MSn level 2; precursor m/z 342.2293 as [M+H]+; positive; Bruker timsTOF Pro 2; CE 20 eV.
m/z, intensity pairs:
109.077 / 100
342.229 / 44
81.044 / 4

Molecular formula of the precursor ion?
C19H28N5O+
The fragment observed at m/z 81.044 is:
C4H5N2+
Loss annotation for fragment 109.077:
C13H19N3O
Anyone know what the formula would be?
C19H27N5O
What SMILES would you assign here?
CCn1cc(CN2CCCN(C(=O)CCc3ccncc3)CC2)cn1
